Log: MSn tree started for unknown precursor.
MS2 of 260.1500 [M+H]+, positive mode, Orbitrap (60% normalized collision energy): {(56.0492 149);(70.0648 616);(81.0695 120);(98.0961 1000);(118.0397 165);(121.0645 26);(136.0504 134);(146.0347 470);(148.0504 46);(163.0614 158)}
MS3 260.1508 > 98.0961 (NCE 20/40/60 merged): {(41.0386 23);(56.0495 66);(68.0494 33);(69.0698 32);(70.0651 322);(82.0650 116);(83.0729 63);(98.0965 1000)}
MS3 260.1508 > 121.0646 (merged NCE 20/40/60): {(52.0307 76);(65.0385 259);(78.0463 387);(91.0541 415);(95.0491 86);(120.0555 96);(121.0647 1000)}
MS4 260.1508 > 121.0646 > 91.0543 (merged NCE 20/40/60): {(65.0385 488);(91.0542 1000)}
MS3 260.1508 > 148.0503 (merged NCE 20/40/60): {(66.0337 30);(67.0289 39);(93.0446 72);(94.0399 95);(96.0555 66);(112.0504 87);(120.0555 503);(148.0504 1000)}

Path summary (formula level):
C13H18N5O+ -(C7H6N4O)-> C6H12N+
C13H18N5O+ -(C6H12N2)-> C7H6N3O+
Question: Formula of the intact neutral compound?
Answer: C13H17N5O
Question: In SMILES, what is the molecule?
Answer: c1cnc2ncc(C(=O)NC3CCCNC3C)cn12
